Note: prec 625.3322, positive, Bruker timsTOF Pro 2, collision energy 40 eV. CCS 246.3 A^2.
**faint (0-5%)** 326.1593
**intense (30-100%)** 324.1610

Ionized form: [2M+Na]+. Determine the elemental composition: C15H27NO3S. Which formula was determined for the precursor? C30H54N2NaO6S2+. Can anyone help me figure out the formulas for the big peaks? 324.1610 C15H27NNaO3S+.
